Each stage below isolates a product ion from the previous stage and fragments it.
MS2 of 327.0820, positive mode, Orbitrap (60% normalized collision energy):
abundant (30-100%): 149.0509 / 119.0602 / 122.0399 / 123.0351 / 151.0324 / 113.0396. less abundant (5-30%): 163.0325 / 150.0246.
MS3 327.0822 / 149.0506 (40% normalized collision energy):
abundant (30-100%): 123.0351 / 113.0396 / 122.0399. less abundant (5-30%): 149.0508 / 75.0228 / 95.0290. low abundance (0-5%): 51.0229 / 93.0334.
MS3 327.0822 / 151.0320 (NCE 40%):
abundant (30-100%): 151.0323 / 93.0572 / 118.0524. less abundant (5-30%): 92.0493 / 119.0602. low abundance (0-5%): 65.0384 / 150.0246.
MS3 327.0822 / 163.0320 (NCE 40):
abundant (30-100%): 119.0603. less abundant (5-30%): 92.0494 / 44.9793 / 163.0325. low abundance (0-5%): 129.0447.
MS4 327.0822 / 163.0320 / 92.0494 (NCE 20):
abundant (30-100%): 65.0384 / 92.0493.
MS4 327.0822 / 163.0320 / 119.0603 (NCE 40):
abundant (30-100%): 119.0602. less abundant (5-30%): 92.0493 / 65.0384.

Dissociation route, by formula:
C15H12FN6S+, minus C8H5FN4 gives C7H7N2S+
C15H12FN6S+, minus C7H5FN4 gives C8H7N2S+, minus CS gives C7H7N2+
- What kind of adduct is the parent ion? [M+H]+
- Neutral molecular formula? C15H11FN6S
- Connectivity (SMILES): c12ccccc1[nH]c(SCc1nnnn1-c1ccc(F)cc1)n2
